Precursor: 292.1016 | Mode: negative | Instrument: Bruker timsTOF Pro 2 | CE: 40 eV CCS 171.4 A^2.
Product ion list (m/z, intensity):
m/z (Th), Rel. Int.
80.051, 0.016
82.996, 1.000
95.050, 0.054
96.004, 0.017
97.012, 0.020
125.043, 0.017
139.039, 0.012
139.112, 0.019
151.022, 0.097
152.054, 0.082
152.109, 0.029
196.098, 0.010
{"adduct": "[M-H]-", "formula": "C15H19NO3S", "smiles": "C(=C)CN(Cc1cccs1)C(=O)C1CCC(C(=O)O)C1"}
